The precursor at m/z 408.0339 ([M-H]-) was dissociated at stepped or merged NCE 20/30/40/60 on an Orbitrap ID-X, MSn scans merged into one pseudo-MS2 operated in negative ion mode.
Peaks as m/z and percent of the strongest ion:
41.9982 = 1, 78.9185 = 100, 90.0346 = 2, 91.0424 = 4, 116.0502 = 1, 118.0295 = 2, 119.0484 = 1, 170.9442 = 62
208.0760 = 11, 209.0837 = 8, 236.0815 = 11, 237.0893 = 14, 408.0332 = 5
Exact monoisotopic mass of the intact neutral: 409.0426. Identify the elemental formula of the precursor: C20H15BrN3O2-. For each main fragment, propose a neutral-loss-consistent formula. 237.0893 C14H11N3O-; 236.0815 C14H10N3O-; 208.0760 C14H10NO-; 170.9442 C6H4BrO-; 78.9185 Br-. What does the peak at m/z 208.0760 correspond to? C14H10NO-. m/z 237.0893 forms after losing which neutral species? C6H4BrO. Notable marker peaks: 78.9185 = bromide. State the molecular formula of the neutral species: C20H16BrN3O2. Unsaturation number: 14. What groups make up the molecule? amide; benzene ring; pyridine; aryl bromide. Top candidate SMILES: O=C(NN=Cc1ccncc1)c1ccc(COc2ccccc2Br)cc1.
